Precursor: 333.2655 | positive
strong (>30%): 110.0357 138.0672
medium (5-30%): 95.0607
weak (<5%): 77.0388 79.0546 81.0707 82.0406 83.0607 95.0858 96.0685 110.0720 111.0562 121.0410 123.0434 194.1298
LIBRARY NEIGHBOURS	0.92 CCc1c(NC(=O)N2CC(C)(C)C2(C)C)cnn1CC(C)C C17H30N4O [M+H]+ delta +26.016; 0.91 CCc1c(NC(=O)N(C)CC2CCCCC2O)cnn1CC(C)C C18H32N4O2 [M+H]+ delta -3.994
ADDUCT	[M+H]+
CANDIDATE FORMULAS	C19H32N4O (+1.8 ppm), C18H36O5 (+5.9 ppm), C16H36N4OS (-8.3 ppm), C19H37FOS (+10.0 ppm); 9 CHNOPSFCl formulas within 10 ppm
FORMULA	C19H32N4O
PRECURSOR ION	C19H33N4O+
FRAGMENTS	138.0672 C6H8N3O+; 95.0607 C5H7N2+; 81.0707 C6H9+
SMILES	C1CC2(C1)CN(C(=O)Nc1cnn(CC(C)C)c1CC)CCC2C
INSTRUMENT	Bruker timsTOF Pro 2
COLLISION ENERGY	60 eV
CCS	190.7
